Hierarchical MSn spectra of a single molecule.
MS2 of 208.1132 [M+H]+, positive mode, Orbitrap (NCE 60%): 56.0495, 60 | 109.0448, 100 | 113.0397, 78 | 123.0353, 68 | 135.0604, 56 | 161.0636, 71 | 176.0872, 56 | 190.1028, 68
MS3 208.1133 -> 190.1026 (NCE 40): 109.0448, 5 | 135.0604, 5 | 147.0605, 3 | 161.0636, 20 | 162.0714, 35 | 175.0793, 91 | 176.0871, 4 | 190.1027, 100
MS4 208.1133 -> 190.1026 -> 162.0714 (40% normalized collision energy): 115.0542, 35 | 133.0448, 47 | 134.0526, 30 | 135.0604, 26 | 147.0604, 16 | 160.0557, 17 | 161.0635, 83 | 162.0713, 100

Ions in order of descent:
C12H15FNO+ -(H2O)-> C12H13FN+ -(C2H4)-> C10H9FN+
- What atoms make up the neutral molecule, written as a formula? C12H14FNO
- Molecular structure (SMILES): CCC(=NO)C(C)=Cc1ccc(F)cc1
